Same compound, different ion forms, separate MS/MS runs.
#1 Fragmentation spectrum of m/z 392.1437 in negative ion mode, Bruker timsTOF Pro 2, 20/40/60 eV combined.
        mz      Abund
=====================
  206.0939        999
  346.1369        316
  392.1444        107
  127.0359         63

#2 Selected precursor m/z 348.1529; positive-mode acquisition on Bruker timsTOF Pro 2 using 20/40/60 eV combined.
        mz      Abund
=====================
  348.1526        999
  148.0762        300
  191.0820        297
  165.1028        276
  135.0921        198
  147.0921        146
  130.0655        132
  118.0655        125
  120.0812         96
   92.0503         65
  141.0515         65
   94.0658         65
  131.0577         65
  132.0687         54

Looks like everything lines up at 347.1455 from 392.1437 as [M+HCOO]-; 347.1456 from 348.1529 as [M+H]+ neutral.
FORMULA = C18H19F2N3O2
FRAGMENTS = from the [M+HCOO]- precursor, 346.1369 C18H18F2N3O2-, 206.0939 C10H12N3O2-, 127.0359 C7H5F2-
SMILES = O=C(NCCc1cc(F)ccc1F)NC1CCOC1c1cccnc1
